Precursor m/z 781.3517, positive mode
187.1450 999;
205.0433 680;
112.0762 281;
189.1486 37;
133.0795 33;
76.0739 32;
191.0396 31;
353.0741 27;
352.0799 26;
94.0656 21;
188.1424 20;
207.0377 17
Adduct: [2M+H]+
Neutral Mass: 390.1726
Formula: C19H26N4O3S
Smiles: CCc1ccc2nc(NC(=O)N3CCC(C(=O)NCCCO)CC3)sc2c1
Name: N1-(6-ethyl-1,3-benzothiazol-2-yl)-N4-(3-hydroxypropyl)piperidine-1,4-dicarboxamide
Instrument: Bruker timsTOF Pro 2
Collision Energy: 60 eV
Ccs: 277.4
